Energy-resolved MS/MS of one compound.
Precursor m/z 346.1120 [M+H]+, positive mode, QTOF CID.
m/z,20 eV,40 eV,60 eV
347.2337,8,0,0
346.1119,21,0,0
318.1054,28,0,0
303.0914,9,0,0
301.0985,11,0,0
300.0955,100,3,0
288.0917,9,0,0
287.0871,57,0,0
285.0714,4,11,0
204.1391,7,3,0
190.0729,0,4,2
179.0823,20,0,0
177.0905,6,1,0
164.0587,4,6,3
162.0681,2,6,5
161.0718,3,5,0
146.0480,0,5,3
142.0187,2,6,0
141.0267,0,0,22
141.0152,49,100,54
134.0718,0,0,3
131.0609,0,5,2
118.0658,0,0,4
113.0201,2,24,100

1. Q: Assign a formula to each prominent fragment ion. 141.0152 C7H3F2O+; 113.0201 C6H3F2+
2. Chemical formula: C16H13F2N5O2
3. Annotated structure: COc1ccc(NC(=O)c2ccc(F)c(F)c2)cc1-n1nnnc1C
